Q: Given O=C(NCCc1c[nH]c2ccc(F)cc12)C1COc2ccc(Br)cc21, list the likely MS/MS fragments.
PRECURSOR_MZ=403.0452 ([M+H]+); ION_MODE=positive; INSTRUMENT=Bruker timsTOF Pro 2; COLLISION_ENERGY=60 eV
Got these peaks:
High, above 30% of base peak: 115.055 [C9H7+],162.072 [C10H9FN+]
Mid, 5-30%: 109.045 [C7H6F+],118.042 [C8H6O+],133.045 [C9H6F+],135.048 [C8H6FN+],135.061,142.066 [C10H8N+],145.045 [C10H6F+],146.042,161.064 [C10H8FN+]
Low, below 5%: 90.047 [C7H6+],136.058,160.056 [C10H7FN+],168.965
Collision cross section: 180.7
